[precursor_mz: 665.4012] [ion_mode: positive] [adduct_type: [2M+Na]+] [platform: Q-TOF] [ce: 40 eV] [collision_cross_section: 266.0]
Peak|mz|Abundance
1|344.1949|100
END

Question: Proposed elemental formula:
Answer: C17H27N3O3
Question: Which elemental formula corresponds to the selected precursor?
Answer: C34H54N6NaO6+
Question: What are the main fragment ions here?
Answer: 344.1949 C17H27N3NaO3+
